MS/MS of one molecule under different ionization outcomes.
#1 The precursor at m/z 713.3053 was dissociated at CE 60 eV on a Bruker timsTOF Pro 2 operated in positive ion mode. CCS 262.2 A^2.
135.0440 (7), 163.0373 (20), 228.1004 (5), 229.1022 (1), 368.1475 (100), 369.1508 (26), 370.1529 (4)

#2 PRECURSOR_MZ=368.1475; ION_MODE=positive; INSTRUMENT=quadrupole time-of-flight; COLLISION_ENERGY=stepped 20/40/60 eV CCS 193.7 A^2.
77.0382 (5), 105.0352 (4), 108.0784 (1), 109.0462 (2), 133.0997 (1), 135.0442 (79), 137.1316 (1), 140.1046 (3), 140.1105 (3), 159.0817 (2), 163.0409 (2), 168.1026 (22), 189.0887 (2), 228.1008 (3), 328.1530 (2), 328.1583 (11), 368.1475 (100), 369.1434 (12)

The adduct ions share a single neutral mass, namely 345.1580 from 713.3053 as [2M+Na]+, 345.1583 from 368.1475 as [M+Na]+.
{"formula": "C19H23NO5", "fragments": "from the [M+Na]+ precursor, 168.1026 C9H14NO2+; 135.0442 C8H7O2+; 105.0352 C7H5O+; 77.0382 C6H5+", "smiles": "O=C(O)C1CCC(C(=O)N(Cc2ccc3c(c2)OCO3)CC2CC2)C1"}
